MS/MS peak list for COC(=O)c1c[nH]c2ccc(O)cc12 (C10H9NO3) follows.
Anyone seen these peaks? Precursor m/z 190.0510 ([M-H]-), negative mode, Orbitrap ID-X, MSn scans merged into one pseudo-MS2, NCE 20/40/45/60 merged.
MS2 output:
102.035 3
120.045 4
130.030 13
131.037 100
158.024 32
160.039 2
175.026 3
190.050 26
